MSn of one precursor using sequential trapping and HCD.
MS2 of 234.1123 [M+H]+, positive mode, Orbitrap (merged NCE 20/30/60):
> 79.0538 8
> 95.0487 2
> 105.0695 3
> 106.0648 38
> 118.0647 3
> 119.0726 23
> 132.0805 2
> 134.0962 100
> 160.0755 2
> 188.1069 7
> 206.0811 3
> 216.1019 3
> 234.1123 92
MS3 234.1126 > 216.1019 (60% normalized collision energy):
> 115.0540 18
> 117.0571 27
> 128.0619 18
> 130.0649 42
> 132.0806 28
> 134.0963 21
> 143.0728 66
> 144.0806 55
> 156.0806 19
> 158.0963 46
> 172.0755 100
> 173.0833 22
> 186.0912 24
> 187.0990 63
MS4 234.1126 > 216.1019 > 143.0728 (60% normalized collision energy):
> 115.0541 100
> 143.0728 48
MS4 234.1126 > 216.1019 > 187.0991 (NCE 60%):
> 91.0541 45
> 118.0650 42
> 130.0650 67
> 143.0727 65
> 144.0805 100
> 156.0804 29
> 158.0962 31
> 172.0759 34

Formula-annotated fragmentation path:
C13H16NO3+ -(H2O)-> C13H14NO2+ -(C3H5O2)-> C10H9N+
C13H16NO3+ -(H2O)-> C13H14NO2+ -(CHO)-> C12H13NO+
FORMULA: C13H15NO3
SMILES: CCc1ccccc1N1CC(C(=O)O)CC1=O
